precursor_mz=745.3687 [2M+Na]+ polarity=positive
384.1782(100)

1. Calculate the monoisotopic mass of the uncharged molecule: 361.1903
2. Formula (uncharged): C21H23N5O
3. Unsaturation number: 13
4. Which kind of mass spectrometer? Bruker timsTOF Pro 2
5. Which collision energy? stepped 20/40/60 eV
6. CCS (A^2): 266.1
